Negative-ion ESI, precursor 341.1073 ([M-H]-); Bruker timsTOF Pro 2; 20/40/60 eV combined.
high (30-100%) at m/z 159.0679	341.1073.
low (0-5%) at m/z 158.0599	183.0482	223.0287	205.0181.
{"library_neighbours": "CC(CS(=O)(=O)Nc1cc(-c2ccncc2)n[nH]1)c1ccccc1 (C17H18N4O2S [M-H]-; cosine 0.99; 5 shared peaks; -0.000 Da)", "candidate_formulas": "C14H22ClF3N2S (+0.4 ppm), C17H18N4O2S (-1.4 ppm), C14H16F2N4O4 (+1.8 ppm), C18H24Cl2O2 (-2.2 ppm), C17H23FO2S2 (+6.5 ppm); 75 CHNOPSFCl formulas within 10 ppm", "formula": "C17H18N4O2S", "fragments": "223.0287 C8H7N4O2S-, 183.0482 C9H11O2S-, 159.0679 C8H7N4-", "groups": "sulfonamide, benzene ring, pyridine, pyrazole", "smiles": "CC(CS(=O)(=O)Nc1cc(-c2cccnc2)n[nH]1)c1ccccc1"}
